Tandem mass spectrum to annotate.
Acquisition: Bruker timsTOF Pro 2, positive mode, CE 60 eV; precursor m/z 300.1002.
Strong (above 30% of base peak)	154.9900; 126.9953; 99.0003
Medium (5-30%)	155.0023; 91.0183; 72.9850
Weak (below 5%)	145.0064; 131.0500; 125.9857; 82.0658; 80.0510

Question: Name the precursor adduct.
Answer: [M+H]+
Question: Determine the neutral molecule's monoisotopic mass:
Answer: 299.0924
Question: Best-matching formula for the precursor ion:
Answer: C14H19ClNO4+
Question: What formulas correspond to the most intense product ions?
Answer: 154.9900 C7H4ClO2+; 126.9953 C6H4ClO+; 99.0003 C5H4Cl+; 91.0183 C6H3O+; 82.0658 C5H8N+
Question: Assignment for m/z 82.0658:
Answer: C5H8N+
Question: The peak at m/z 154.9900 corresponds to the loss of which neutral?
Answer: C7H15NO2
Question: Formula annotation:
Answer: C14H18ClNO4
Question: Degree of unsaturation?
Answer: 6
Question: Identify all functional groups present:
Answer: amide, phenol, alcohol, benzene ring, aryl chloride
Question: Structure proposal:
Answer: c1c(C(=O)NCC2(O)CC(OCC)C2)ccc(Cl)c1O
